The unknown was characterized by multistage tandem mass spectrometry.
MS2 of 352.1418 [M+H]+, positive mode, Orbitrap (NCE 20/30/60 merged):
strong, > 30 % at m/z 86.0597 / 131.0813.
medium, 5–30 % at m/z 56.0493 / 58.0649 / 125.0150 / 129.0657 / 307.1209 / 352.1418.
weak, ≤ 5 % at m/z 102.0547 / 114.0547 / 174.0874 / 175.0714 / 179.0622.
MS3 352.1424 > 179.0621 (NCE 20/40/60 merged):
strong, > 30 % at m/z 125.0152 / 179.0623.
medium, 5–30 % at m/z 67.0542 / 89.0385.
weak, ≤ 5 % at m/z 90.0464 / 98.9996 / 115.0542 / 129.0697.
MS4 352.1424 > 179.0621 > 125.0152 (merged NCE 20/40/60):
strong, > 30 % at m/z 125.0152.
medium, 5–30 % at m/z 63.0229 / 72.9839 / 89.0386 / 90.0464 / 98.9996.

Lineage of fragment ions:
C17H23ClN3O3+ -(C6H11N3O3)-> C11H12Cl+ -(C4H6)-> C7H6Cl+
FORMULA	C17H22ClN3O3
SMILES	NC(=O)C1CN(C(=O)NCC2(c3ccc(Cl)cc3)CCC2)CCO1
